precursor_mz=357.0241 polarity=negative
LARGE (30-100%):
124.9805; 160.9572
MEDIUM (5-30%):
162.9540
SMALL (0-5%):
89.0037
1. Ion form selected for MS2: [M-H]-
2. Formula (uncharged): C15H16Cl2N2O2S
3. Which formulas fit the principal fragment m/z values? 160.9572 C6H3Cl2O-; 124.9805 C6H2ClO-; 89.0037 C6HO-
4. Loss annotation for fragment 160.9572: C9H12N2OS
5. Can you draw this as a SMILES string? CC(C)(C)c1ncsc1NC(=O)COc1cc(Cl)ccc1Cl
6. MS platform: Bruker timsTOF Pro 2
7. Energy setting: 60 eV
8. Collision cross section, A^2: 178.6
